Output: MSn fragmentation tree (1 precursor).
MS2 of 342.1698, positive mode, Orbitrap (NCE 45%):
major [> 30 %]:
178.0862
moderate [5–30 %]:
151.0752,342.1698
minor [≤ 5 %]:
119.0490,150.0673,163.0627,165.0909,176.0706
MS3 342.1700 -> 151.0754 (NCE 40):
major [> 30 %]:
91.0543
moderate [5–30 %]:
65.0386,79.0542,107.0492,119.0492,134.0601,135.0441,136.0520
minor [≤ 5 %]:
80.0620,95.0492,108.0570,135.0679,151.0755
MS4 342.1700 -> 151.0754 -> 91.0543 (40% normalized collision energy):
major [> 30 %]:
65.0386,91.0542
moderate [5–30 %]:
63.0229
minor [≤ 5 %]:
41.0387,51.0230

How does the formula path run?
C20H24NO4+ -(C11H13NO2)-> C9H11O2+ -(C2H4O2)-> C7H7+
1. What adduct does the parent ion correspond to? [M+H]+
2. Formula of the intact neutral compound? C20H23NO4
3. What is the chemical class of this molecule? Alkaloids and derivatives / Protoberberine alkaloids and derivatives
4. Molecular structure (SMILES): COc1cc2c(cc1O)CCN1Cc3c(ccc(OC)c3OC)CC21
5. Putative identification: (+)-Corypalmine
6. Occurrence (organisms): Annona leptopetala, Guatteria friesiana and 12 more
